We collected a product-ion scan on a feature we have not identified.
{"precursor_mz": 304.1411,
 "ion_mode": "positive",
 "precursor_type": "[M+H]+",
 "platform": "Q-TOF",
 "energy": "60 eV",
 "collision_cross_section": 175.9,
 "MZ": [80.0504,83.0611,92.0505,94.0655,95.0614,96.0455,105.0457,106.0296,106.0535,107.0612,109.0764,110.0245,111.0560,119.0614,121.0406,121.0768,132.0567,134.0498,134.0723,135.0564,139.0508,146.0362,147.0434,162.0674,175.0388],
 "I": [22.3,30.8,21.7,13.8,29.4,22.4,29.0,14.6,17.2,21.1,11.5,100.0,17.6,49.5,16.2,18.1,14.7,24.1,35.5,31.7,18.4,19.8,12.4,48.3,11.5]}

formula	C14H17N5O3
smiles	Cc1cc(C(=O)NC2CC(=O)N(C)C2c2ccnn2C)no1
